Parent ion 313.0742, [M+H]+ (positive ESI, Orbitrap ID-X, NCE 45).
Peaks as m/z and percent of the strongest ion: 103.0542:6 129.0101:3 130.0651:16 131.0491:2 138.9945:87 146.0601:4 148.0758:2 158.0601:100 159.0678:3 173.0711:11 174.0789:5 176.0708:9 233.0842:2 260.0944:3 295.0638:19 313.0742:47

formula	C17H13ClN2O2
smiles	O=C(NCc1cncc(-c2ccco2)c1)c1cccc(Cl)c1
